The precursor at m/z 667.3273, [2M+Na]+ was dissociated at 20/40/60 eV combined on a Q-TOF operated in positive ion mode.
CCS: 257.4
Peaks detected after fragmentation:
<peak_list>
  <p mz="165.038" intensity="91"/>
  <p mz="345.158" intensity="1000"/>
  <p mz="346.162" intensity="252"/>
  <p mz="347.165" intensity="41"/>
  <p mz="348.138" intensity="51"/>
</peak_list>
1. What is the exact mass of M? 322.1681
2. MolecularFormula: C20H22N2O2
3. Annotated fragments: 345.158 C20H22N2NaO2+
4. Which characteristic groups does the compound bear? amide; benzene ring
5. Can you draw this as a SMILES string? Cc1ccc(CCC(=O)Nc2ccc(C(=O)NC3CC3)cc2)cc1
